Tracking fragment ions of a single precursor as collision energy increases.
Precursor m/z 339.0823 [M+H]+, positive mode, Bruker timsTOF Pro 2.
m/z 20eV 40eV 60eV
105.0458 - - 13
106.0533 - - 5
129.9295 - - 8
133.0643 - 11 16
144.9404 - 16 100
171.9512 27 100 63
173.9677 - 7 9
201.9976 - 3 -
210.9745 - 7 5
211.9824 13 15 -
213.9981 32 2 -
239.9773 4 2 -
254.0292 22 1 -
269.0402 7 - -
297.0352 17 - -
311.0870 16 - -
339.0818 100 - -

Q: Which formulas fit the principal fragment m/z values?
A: 311.0870 C13H20BrN4+, 297.0352 C11H14BrN4O+, 254.0292 C10H13BrN3+, 213.9981 C7H9BrN3+, 211.9824 C7H7BrN3+, 171.9512 C4H3BrN3+
Q: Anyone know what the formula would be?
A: C14H19BrN4O
Q: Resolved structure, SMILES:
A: C=CCN(C(=O)c1nc(NC(C)C)ncc1Br)C1CC1
